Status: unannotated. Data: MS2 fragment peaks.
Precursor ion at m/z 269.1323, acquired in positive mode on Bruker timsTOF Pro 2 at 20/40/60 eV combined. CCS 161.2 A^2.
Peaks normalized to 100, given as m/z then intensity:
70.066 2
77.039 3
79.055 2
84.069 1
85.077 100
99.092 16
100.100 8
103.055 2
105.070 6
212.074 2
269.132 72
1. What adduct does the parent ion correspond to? [M+H]+
2. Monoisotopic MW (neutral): 268.1245
3. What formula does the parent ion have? C13H21N2O2S+
4. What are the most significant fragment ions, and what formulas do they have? 105.070 C8H9+, 100.100 C5H12N2+, 99.092 C5H11N2+, 85.077 C4H9N2+
5. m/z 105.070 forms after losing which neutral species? C5H12N2O2S
6. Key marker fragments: 77.039 = phenyl
7. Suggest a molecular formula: C13H20N2O2S
8. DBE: 5
9. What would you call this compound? (2R)-1-(2-ethylbenzenesulfonyl)-2-methylpiperazine
10. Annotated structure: CCc1ccccc1S(=O)(=O)N1CCNCC1C
